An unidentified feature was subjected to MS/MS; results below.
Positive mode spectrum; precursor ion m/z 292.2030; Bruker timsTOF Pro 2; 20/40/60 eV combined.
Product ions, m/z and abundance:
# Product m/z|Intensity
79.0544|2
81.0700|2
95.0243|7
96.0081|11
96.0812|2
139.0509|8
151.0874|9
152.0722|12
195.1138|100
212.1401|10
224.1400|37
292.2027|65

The [M+H]+ assignment implies a neutral mass of 292.2030 - 1.0073 = 291.1957 Da.
Entry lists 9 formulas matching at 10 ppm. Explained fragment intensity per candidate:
C14H30NO3P -2.1 ppm, 84%
C16H25N3O2 +3.6 ppm, 100%
C11H26ClN7 +6.5 ppm, 94%
In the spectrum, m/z 96.0081 is attributed to C4H2NO2+ from C16H25N3O2, which C11H26ClN7 cannot reproduce.
best_formula=C16H25N3O2 ppm_error=+3.6 rdbe=6
Proposed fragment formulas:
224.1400 C11H18N3O2+, loss of C5H8
212.1401 C10H18N3O2+, loss of C6H8
195.1138 C10H15N2O2+, loss of C6H11N
152.0722 C8H10NO2+, loss of C8H16N2
151.0874 C8H11N2O+, loss of C8H15NO
139.0509 C6H7N2O2+, loss of C10H19N
96.0081 C4H2NO2+, loss of C12H24N2
The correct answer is 5-(2-tert-butyl-1,3-oxazole-4-carbonyl)-5,8-diazaspiro[3.6]decane, C16H25N3O2, SMILES CC(C)(C)c1nc(C(=O)N2CCNCCC23CCC3)co1.
